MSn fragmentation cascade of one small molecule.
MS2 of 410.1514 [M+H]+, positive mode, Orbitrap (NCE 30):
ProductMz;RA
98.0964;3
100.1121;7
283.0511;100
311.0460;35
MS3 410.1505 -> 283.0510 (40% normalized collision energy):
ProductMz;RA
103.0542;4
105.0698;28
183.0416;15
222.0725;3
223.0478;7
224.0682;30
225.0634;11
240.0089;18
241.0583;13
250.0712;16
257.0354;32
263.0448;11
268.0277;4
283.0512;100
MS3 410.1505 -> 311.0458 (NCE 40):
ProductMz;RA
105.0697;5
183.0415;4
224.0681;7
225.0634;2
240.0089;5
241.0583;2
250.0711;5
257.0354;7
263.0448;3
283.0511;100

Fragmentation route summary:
C20H23F3N3OS+ -(C7H13NO)-> C13H10F3N2S+
C20H23F3N3OS+ -(C6H13N)-> C14H10F3N2OS+
Formula: C20H22F3N3OS
Smiles: CC1CCCN(C(=O)C(C)Sc2nc(-c3ccccc3)cc(C(F)(F)F)n2)C1
Name: 1-(3-methylpiperidin-1-yl)-2-{[4-phenyl-6-(trifluoromethyl)pyrimidin-2-yl]sulfanyl}propan-1-one
